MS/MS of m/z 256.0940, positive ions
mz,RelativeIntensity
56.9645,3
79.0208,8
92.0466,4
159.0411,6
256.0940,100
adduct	[M+Na]+
formula	C13H15NO3
fragments	92.0466 C4H7NNa+
smiles	Cc1cccc(C(=O)N2CCCC2C(=O)O)c1
instrument	Orbitrap ID-X
collision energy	stepped or merged NCE 20/30/60
